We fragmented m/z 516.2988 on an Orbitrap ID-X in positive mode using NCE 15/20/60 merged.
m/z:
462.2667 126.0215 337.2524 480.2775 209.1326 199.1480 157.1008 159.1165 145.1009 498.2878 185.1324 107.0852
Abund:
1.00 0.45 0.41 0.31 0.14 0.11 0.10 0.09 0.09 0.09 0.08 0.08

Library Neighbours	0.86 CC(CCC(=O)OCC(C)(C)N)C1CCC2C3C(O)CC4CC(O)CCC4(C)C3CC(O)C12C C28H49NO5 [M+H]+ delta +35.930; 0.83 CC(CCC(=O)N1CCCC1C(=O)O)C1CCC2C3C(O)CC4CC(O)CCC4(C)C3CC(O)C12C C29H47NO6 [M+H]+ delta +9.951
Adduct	[M+H]+
Formula	C26H45NO7S
Precursor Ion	C26H46NO7S+
Class	Lipids and lipid-like molecules / Steroids and steroid derivatives
Np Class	Terpenoids > Steroids > Cholane steroids
Name	Taurocholic acid
Smiles	C12C(O)CC3CC(O)CCC3(C)C1CC(O)C1(C)C(C(C)CCC(=O)NCCS(=O)(=O)O)CCC21
Reported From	Homo sapiens
